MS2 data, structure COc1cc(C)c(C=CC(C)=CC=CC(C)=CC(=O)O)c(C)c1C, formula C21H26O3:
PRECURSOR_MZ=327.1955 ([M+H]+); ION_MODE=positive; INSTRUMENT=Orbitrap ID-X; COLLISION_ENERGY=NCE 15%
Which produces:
strong (>30%): 177.091 [C11H13O2+] 159.080 [C11H11O+]
medium (5-30%): 327.197 309.186 [C21H25O2+] 151.111 [C10H15O+] 149.096 [C10H13O+] 131.086 [C10H11+]
